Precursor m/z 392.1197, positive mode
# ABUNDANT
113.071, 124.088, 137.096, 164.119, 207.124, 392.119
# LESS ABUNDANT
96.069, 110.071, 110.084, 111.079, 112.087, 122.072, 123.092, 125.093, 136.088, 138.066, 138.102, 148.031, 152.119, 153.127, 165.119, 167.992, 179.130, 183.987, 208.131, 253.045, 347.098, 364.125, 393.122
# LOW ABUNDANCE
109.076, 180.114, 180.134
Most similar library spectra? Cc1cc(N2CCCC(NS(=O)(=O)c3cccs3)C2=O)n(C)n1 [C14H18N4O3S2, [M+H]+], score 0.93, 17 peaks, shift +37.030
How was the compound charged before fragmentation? [M+H]+
Computed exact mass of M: 391.1114
Assigned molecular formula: C17H18FN5O3S
Peak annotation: 207.124 C10H15N4O+; 164.119 C9H14N3+; 113.071 C5H9N2O+
Structure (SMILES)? Cc1cc(N2CCCC(NS(=O)(=O)c3ccc(F)cc3C#N)C2=O)n(C)n1
Which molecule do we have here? 2-cyano-N-[1-(1,3-dimethyl-1H-pyrazol-5-yl)-2-oxopiperidin-3-yl]-4-fluorobenzene-1-sulfonamide
Which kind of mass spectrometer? Bruker timsTOF Pro 2
Which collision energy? 40 eV
